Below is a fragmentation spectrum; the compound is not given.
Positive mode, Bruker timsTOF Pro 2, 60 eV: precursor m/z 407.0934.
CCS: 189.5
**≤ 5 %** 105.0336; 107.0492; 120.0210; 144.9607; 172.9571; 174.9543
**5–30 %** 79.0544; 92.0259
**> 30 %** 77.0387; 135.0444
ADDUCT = [M+H]+
NEUTRAL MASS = 406.0851
PRECURSOR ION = C20H21Cl2N2O3+
FRAGMENTS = 135.0444 C8H7O2+, 105.0336 C7H5O+, 79.0544 C6H7+, 77.0387 C6H5+
DIAGNOSTIC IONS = 135.0444 = methylenedioxybenzyl or methoxybenzoyl, 105.0336 = benzoyl, 77.0387 = phenyl
FORMULA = C20H20Cl2N2O3
RDBE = 11
GROUPS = amide, methoxy, benzene ring, aryl chloride
SMILES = COc1ccccc1C(=O)N1CCCN(C(=O)c2ccc(Cl)cc2Cl)CC1
